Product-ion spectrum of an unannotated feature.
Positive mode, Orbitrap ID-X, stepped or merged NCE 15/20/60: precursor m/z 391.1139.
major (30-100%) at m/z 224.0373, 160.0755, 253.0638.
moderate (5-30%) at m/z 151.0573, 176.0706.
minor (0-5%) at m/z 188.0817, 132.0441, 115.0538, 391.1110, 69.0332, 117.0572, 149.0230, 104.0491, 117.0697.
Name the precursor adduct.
[M+H]+
Provide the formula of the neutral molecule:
C19H22N2O3S2
Q: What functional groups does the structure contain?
lactam, sulfonamide, benzene ring, thiophene
Structure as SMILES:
O=C1CCCN1c1ccc(S(=O)(=O)NCc2csc3c2CCCC3)cc1
